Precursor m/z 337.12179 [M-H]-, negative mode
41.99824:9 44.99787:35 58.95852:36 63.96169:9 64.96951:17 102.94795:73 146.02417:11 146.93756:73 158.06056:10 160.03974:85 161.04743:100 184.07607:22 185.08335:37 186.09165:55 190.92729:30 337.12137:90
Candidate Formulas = C14H24FO6P (-1.1 ppm), C7H21F3N8S2 (+2.4 ppm), C16H22N2O4S (-2.8 ppm), C20H14N6 (+3.2 ppm); 35 CHNOPSFCl formulas within 5 ppm
Formula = C16H22N2O4S
Rdbe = 7
Smiles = COCCCNS(=O)(=O)c1cc2c3c(c1)C(C)C(=O)N3CCC2
Instrument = Orbitrap ID-X, MSn scans merged into one pseudo-MS2
Collision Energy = merged NCE 20/40/45/60
